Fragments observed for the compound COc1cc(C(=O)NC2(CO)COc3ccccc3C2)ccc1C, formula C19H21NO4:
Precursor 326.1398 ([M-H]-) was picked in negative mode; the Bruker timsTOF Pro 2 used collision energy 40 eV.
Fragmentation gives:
164.0720:999[C9H10NO2-] 190.0871:449[C11H12NO2-] 133.0660:435[C9H9O-] 131.0498:251[C9H7O-] 106.0431:198[C7H6O-] 255.1037:181 174.0559:172[C10H8NO2-] 202.0878:169[C12H12NO2-]
CCS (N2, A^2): 184.1
